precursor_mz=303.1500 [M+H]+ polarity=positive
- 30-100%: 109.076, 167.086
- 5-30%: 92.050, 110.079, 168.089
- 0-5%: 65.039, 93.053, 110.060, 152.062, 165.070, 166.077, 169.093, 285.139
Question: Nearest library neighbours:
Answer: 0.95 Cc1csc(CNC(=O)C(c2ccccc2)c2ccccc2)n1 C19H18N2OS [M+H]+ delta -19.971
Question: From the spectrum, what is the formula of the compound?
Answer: C20H18N2O
Question: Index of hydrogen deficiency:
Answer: 13
Question: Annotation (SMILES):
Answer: Cc1ccnc(NC(=O)Cc2ccc(-c3ccccc3)cc2)c1
Question: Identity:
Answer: 2-{[1,1'-biphenyl]-4-yl}-N-(4-methylpyridin-2-yl)acetamide
Question: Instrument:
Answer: Bruker timsTOF Pro 2
Question: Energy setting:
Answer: 40 eV
Question: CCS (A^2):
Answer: 179.6
